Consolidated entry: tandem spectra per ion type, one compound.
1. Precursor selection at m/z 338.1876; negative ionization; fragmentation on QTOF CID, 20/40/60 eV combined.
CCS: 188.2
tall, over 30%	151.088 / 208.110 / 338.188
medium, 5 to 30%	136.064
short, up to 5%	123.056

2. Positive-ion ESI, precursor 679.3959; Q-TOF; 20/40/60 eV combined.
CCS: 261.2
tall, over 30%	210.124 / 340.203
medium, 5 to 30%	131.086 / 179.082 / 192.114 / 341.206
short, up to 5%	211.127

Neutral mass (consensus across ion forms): 339.1949 from 338.1876 as [M-H]-; 339.1943 from 679.3959 as [2M+H]+
FORMULA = C20H25N3O2
FRAGMENTS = from the [2M+H]+ precursor, 340.203 C20H26N3O2+; 210.124 C10H16N3O2+; 192.114 C10H14N3O+; 179.082 C9H11N2O2+; 131.086 C10H11+
SMILES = CCc1n[nH]c(=O)c(C(=O)N(C)C2CCc3ccccc3C2)c1CC
NAME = 5,6-diethyl-N-methyl-3-oxo-N-(1,2,3,4-tetrahydronaphthalen-2-yl)-2,3-dihydropyridazine-4-carboxamide
